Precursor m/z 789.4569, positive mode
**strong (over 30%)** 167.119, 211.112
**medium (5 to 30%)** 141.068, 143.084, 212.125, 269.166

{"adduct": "[2M+H]+", "neutral_mass": "394.2256", "formula": "C24H30N2O3", "fragments": "269.166 C17H21N2O+, 211.112 C15H15O+, 167.119 C9H15N2O+", "rdbe": "11", "groups": "alcohol; methoxy; urea; benzene ring; piperidine", "smiles": "O(C)c1ccc(C(Cc2ccccc2)NC(=O)N2CCC(O)(C3CC3)CC2)cc1", "instrument": "Bruker timsTOF Pro 2", "collision_energy": "60 eV", "ccs": "271.5"}
